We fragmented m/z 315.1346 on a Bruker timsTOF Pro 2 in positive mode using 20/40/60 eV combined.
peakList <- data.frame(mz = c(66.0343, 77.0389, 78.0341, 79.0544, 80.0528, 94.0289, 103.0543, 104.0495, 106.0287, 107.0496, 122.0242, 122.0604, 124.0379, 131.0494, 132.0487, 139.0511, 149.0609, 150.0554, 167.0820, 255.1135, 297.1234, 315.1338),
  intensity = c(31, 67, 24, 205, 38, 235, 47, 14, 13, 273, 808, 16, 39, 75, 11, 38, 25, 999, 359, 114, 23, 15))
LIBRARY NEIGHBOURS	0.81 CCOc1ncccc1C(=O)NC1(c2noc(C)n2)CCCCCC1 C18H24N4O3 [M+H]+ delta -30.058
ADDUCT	[M+H]+
FORMULA	C17H18N2O4
RDBE	10
SMILES	CCOc1ncccc1C(=O)NC(CC(=O)O)c1ccccc1
NAME	3-[(2-ethoxypyridin-3-yl)formamido]-3-phenylpropanoic acid
